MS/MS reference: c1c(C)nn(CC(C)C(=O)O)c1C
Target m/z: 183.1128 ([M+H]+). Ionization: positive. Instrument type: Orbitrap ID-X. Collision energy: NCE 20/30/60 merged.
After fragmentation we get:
tall (above 30% of base peak) | 69.033 [C4H5O+]	165.102 [C9H13N2O+]	183.113 [C9H15N2O2+]
medium (5-30%) | 41.038 [C3H5+]	109.076 [C6H9N2+]	68.049	97.076 [C5H9N2+]
short (below 5%) | 45.033 [C2H5O+]	59.049 [C3H7O+]	79.054	42.034	82.065	43.018 [C2H3O+]	87.044 [C4H7O2+]
